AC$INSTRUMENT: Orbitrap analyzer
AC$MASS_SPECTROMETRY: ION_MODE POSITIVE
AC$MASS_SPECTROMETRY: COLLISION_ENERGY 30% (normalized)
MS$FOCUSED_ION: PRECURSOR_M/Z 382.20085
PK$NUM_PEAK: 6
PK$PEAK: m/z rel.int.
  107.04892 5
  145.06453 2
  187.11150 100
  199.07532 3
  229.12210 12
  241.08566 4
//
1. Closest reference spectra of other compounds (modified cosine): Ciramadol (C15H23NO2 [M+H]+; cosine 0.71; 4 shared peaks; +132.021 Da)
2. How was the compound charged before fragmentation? [M+NH4]+
3. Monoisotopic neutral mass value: 364.1675
4. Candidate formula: C23H24O4
5. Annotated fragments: 229.12210 C15H17O2+, 199.07532 C13H11O2+, 187.11150 C13H15O+, 107.04892 C7H7O+
6. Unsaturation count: 12
7. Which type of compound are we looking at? Benzenoids > Benzene and substituted derivatives > Diphenylmethanes
8. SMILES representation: CC(=O)Oc1ccc(C(=C2CCCCC2)c2ccc(OC(C)=O)cc2)cc1
9. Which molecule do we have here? cyclofenil
